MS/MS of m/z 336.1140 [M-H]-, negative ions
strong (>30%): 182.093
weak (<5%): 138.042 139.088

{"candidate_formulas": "C14H19N5O3S (+1.2 ppm), C15H12FN9 (+3.9 ppm), C12H21F5NO2P (-5.1 ppm), C12H18F3N5OS (+8.5 ppm); 60 CHNOPSFCl formulas within 10 ppm", "formula": "C14H19N5O3S", "precursor_ion": "C14H18N5O3S-", "smiles": "Cc1nc(NC(=O)N2CCC3(CC2)NC(=O)N(C)C3=O)sc1C", "name": "N-(4,5-dimethyl-1,3-thiazol-2-yl)-3-methyl-2,4-dioxo-1,3,8-triazaspiro[4.5]decane-8-carboxamide", "instrument": "Bruker timsTOF Pro 2", "collision_energy": "40 eV", "ccs": "185.8"}
